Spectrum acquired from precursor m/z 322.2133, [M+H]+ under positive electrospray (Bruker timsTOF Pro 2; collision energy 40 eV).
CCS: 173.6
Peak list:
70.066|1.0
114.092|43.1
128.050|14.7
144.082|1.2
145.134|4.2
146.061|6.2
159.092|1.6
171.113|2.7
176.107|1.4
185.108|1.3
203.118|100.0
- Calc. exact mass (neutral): 321.2052
- What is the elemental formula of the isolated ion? C17H28N3O3+
- For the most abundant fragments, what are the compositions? 203.118 C12H15N2O+, 128.050 C9H6N+, 114.092 C6H12NO+
- Assign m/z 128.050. C9H6N+
- Going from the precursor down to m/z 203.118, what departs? C5H13NO2
- Which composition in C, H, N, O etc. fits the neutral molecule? C17H27N3O3
- double_bond_equivalents: 6
- Functional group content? methoxy; tertiary amine; urea; benzene ring; morpholine
- Translate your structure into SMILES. COC(CNC(=O)N(C)CCN1CCOCC1)c1ccccc1
